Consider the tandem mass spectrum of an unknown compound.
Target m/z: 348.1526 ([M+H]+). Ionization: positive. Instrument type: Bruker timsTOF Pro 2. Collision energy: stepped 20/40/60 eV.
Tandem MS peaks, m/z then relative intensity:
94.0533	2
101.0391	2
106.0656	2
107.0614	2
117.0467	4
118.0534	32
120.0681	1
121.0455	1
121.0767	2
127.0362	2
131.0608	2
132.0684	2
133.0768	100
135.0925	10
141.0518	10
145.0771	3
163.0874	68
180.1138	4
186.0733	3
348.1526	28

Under [M+H]+, neutral M equals 348.1526 - 1.0073 = 347.1453 Da.
Taking C18H19F2N3O2 from the 61 candidates at 10 ppm (+2.3 ppm error, RDBE 10).
Peak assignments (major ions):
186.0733 C9H10F2NO+, loss of C9H10N2O
141.0518 C8H7F2+, loss of C10H13N3O2
Give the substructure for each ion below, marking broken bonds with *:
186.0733 *NC(=O)CCc1cccc(F)c1F
141.0518 *CCc1cccc(F)c1F
The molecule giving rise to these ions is O=C(CCc1cccc(F)c1F)NC1(c2ncccn2)CCOCC1 (C18H19F2N3O2).
